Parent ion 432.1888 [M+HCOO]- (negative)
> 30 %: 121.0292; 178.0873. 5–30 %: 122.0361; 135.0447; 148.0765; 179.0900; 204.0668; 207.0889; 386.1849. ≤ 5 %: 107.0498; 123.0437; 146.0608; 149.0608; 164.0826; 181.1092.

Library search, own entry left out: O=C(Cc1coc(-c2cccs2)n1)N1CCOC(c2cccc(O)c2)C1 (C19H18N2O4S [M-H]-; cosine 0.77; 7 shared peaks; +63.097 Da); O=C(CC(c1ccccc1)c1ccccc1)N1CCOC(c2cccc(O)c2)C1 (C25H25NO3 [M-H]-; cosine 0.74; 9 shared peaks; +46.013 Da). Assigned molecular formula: C19H25N5O4. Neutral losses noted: CH2O2 (formic acid from the adduct) to 386.1849. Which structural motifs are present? phenol, methoxy, urea, benzene ring, morpholine. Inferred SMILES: COCc1nc2n(n1)CC(NC(=O)N1CCOC(c3cccc(O)c3)C1)CC2. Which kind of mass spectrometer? Bruker timsTOF Pro 2. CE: 40 eV. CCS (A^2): 208.4.
